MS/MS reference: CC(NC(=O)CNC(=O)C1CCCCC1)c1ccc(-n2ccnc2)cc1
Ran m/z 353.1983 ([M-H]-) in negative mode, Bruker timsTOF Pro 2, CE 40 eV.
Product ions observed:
mz,intensity
97.0416,2
99.0558,5
126.0925,10
143.0615,33
166.0864,4
228.1024,22
243.1262,100
353.1978,4
